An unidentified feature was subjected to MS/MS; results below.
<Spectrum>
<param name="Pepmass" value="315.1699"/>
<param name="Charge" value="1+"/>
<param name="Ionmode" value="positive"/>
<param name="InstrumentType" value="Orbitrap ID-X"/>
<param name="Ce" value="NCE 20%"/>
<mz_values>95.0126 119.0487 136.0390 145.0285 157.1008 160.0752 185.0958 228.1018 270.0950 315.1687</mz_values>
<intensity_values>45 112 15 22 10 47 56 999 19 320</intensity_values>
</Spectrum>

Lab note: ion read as [M+H]+, so M = 315.1699 - 1.0073 = 314.1626 Da.
18 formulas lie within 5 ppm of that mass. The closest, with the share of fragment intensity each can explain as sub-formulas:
C18H22N2O3 -1.3 ppm, 99%
C13H23ClN6O +1.4 ppm, 90%
C12H23N6O2P +2.0 ppm, 97%
C11H22N8OS -3.5 ppm, 89%
C11H19FN8O2 +3.6 ppm, 97%
Tied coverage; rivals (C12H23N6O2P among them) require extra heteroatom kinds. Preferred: C18H22N2O3, -1.3 ppm, RDBE 9.
Interpretation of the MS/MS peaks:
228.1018 C14H14NO2+, loss of morpholine (C4H9NO)
185.0958 C13H13O+, loss of C5H10N2O2
160.0752 C10H10NO+, loss of C8H13NO2
95.0126 C5H3O2+, loss of C13H20N2O
Conclusion: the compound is Cc1ccc(C(CNC(=O)c2ccco2)N2CCOCC2)cc1, formula C18H22N2O3.
